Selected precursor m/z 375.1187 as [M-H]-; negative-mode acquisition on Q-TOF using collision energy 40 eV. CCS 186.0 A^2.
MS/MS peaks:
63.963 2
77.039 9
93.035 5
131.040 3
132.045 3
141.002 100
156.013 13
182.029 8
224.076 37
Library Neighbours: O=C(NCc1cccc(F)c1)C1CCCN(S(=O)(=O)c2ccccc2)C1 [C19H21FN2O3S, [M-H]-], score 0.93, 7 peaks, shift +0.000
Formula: C19H21FN2O3S
Groups: amide, sulfonamide, benzene ring, piperidine, aryl fluoride
Smiles: O=S(=O)(c1ccccc1)N1CCCC(C(=O)NCc2ccccc2F)C1
